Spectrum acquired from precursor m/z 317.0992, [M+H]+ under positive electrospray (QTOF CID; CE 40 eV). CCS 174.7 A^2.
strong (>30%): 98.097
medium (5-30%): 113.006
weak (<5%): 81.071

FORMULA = C13H20N2O3S2
RDBE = 5
SMILES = CS(=O)(=O)c1ccc(CNC(=O)C2CCCCCN2)s1
